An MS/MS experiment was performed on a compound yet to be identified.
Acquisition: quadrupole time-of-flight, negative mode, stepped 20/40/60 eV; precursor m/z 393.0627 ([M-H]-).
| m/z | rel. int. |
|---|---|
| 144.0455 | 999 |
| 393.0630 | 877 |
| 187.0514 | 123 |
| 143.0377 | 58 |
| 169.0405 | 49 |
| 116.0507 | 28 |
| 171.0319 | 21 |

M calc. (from [M-H]-): 393.0627 + 1.0073 = 394.0700 Da
Of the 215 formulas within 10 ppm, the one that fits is C19H14ClF3N2O2 (+1.0 ppm, RDBE 12).
Given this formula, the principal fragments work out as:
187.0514 C10H7N2O2-, loss of C9H6ClF3
169.0405 C10H5N2O-, loss of C9H8ClF3O
144.0455 C9H6NO-, loss of C10H7ClF3NO
Assigned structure O=C(NC(CC(F)(F)F)c1ccc(Cl)cc1)c1c[nH]c(=O)c2ccccc12; molecular formula C19H14ClF3N2O2.
